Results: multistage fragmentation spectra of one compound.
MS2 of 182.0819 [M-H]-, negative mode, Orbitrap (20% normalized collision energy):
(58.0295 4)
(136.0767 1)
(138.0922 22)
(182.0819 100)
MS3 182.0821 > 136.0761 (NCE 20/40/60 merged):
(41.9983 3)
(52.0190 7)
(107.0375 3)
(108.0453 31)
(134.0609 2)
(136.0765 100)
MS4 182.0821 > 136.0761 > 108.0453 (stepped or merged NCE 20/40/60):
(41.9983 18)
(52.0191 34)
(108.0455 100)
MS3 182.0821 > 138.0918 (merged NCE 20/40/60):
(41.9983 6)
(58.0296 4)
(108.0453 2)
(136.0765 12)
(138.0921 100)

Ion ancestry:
C9H12NO3- -(CH2O2)-> C8H10NO- -(C2H4)-> C6H6NO-
C9H12NO3- -(CO2)-> C8H12NO-
Which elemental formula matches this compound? C9H13NO3
Q: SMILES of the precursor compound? C1(C(=O)O)CCC2CC(=O)NC2C1
